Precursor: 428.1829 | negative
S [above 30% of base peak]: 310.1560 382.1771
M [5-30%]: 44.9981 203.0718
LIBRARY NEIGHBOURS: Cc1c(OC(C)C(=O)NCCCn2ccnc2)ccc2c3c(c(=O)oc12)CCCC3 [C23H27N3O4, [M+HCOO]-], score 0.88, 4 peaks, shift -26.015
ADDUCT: [M+HCOO]-
CANDIDATE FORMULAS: C21H25N3O4 (+0.5 ppm), C15H31Cl2N5O2 (-2.0 ppm), C18H29ClF3NO2 (+2.1 ppm), C14H27F6N3S (+4.5 ppm); 33 CHNOPSFCl formulas within 5 ppm
FORMULA: C21H25N3O4
PRECURSOR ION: C22H26N3O6-
NEUTRAL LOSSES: CH2O2 (formic acid from the adduct) to 382.1771
NAME: N-[3-(1H-imidazol-1-yl)propyl]-2-[(2-oxo-4-propyl-2H-chromen-7-yl)oxy]propanamide
SMILES: CCCc1cc(=O)oc2cc(OC(C)C(=O)NCCCn3ccnc3)ccc12
INSTRUMENT: Orbitrap ID-X
COLLISION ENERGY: NCE 15%
